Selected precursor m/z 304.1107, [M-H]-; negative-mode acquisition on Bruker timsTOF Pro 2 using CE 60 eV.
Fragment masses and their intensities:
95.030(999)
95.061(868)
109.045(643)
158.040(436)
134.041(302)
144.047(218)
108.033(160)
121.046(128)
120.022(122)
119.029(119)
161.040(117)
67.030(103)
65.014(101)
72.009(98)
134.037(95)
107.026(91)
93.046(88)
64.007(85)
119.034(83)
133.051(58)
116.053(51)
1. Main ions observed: 134.041 C8H5FN-, 109.045 C7H6F-, 108.033 C5H4N2O-, 95.061 C5H7N2-, 95.030 C6H4F-
2. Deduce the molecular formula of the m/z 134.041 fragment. C8H5FN-
3. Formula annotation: C15H16FN3O3
4. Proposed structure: CCn1cc(C(=O)NC(Cc2ccc(F)cc2)C(=O)O)cn1
